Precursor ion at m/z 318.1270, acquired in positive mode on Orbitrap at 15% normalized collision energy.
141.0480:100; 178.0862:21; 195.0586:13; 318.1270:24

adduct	[M+H]+
formula	C16H19N3O2S
smiles	COc1ccccc1NC(=O)CCSc1nc(C)cc(C)n1
